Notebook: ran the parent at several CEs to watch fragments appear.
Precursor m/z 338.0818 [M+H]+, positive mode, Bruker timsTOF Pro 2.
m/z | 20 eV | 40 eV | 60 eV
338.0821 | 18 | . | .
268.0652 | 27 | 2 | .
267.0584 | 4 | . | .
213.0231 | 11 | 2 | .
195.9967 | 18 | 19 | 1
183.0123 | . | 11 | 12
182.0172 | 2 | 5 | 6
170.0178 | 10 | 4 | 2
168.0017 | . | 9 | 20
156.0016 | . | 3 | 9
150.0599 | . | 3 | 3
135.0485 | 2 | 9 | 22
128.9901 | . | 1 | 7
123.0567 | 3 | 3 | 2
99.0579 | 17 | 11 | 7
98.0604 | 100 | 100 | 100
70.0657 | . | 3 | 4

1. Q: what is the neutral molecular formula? C14H13ClFN5O2
2. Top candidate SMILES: c1ccc(-n2cc(C(=O)NC3CC(=O)N(C)C3)nn2)c(F)c1Cl
